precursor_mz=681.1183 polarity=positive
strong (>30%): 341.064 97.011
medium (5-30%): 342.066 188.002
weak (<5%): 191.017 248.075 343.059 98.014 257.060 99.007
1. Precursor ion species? [2M+H]+
2. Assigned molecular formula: C14H16N2O4S2
3. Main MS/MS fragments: 248.075 C13H14NO2S+; 191.017 C10H7O2S+; 188.002 C6H6NO4S+; 97.011 C5H5S+
4. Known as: N-cyclopropyl-5-(methylsulfamoyl)-N-[(thiophen-3-yl)methyl]furan-3-carboxamide
5. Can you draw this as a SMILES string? CNS(=O)(=O)c1cc(C(=O)N(Cc2ccsc2)C2CC2)co1
6. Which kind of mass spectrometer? Bruker timsTOF Pro 2
7. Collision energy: stepped 20/40/60 eV
8. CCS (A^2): 241.6
